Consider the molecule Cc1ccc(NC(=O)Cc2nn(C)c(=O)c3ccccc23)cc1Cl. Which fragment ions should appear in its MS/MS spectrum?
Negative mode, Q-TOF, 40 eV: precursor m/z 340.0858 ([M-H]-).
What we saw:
strong (>30%): 158.0485 102.0351 [C7H4N-] 173.0721 [C10H9N2O-]
medium (5-30%): 184.0281 171.0565 [C10H7N2O-] 130.0525 [C8H6N2-]
weak (<5%): 183.0122 144.0462 [C9H6NO-]
